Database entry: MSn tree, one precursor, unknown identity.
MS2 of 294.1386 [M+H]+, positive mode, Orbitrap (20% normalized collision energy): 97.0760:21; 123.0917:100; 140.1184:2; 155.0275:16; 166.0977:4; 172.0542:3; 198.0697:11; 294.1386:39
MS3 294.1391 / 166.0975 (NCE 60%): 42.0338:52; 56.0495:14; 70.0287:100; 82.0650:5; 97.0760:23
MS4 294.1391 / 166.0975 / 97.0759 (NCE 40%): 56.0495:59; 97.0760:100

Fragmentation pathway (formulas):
C13H20N5OS+, minus C5H8N2S gives C8H12N3O+, minus C3H3NO gives C5H9N2+
Empirical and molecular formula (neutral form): C13H19N5OS
Connectivity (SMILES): Cc1ncc(CNC(=O)NC(C)c2cnn(C)c2C)s1
